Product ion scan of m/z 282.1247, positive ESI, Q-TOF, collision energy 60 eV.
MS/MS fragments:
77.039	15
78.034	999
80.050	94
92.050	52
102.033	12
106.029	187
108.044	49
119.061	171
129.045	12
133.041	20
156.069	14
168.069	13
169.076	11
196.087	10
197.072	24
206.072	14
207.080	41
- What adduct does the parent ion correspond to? [M+H]+
- Theoretical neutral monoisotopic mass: 281.1164
- Candidate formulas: C16H15N3O2 (+3.5 ppm), C13H19N3O2S (-8.4 ppm), C11H13F2N7 (-9.3 ppm); 21 CHNOPSFCl formulas within 10 ppm
- Molecular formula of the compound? C16H15N3O2
- Which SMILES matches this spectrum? CC1CN(C(=O)c2cccnc2)c2ccccc2NC1=O
